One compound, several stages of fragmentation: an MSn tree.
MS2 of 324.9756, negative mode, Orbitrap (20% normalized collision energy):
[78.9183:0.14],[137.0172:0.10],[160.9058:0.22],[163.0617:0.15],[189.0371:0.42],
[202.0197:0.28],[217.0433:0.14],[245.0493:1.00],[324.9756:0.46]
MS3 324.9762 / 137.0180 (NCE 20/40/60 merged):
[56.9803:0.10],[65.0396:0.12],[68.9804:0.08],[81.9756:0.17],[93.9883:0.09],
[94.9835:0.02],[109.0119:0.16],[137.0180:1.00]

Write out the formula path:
C11H10BrN4OS-, minus C5H5BrN2O gives C6H5N2S-
- How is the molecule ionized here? [M-H]-
- Determine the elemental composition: C11H11BrN4OS
- Annotation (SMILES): CC(=NNC(=O)c1cc(C)[nH]n1)c1ccc(Br)s1
